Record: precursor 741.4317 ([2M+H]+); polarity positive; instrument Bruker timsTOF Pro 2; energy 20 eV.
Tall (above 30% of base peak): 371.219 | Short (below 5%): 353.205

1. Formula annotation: C19H26N6O2
